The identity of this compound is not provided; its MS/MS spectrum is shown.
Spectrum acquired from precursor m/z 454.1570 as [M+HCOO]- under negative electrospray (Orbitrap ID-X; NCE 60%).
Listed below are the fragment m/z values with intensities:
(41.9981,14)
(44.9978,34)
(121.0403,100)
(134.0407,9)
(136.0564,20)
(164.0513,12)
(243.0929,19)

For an [M+HCOO]- ion, the uncharged species has mass 454.1570 - 44.9982 = 409.1588 Da.
Elemental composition C23H21F2N3O2 (-3.4 ppm, RDBE 14), picked from 68 formulas within 5 ppm.
Subformula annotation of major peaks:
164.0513 C9H7FNO-, loss of C15H15FN2O3
136.0564 C8H7FN-, loss of C16H15FN2O4
134.0407 C8H5FN-, loss of C16H17FN2O4
121.0403 C6H5N2O-, loss of C18H17F2NO3
41.9981 CNO-, loss of C23H22F2N2O3; cyanate
Solution: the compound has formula C23H21F2N3O2 and SMILES Cc1cc(CNC(=O)c2cncc(C(=O)NCc3ccc(F)c(C)c3)c2)ccc1F.
